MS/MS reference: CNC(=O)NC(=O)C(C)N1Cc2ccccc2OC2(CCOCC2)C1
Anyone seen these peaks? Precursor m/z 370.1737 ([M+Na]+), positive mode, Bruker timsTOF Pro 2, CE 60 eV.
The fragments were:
ABUNDANT (30-100%): 97.0651,140.1064
LESS ABUNDANT (5-30%): 122.0963,107.0489,144.0577,96.0820,79.0540,246.1519
Collision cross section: 189.3
